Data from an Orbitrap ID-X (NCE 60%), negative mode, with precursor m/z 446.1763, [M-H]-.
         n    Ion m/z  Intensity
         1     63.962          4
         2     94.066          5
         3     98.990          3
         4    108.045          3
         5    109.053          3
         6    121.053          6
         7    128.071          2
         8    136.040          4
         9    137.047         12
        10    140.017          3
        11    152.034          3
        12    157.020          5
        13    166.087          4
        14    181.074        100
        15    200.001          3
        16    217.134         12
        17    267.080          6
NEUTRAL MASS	447.1828
FORMULA	C22H29N3O5S
SMILES	c1(C)[nH]c(C)c(S(=O)(=O)N2CCC(C(=O)NCc3ccccc3)CC2)c1C(=O)OCC
NAME	ETHYL 4-{[4-(BENZYLCARBAMOYL)PIPERIDIN-1-YL]SULFONYL}-2,5-DIMETHYL-1H-PYRROLE-3-CARBOXYLATE
